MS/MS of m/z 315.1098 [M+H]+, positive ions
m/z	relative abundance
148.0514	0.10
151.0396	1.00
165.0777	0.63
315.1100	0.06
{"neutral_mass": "314.1015", "candidate_formulas": "C15H14N4O4 (+3.2 ppm), C11H20ClFN2O5 (-6.2 ppm), C10H14F4N4O3 (+7.4 ppm); 53 CHNOPSFCl formulas within 10 ppm", "formula": "C15H14N4O4", "fragments": "165.0777 C7H9N4O+; 151.0396 C8H7O3+; 148.0514 C7H6N3O+", "smiles": "COc1ccc(C(=O)NCc2nc(-c3ccco3)n[nH]2)c(O)c1", "instrument": "Bruker timsTOF Pro 2", "collision_energy": "20 eV", "ccs": "173.6"}
